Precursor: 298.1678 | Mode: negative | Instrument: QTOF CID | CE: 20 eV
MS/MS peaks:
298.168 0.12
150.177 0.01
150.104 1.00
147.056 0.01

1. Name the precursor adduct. [M-H]-
2. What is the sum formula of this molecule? C16H21N5O
3. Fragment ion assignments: 150.104 C8H12N3-
4. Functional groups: urea, pyridine, pyrimidine
5. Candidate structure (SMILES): Cc1cccc(CNC(=O)Nc2cnc(C(C)(C)C)nc2)n1
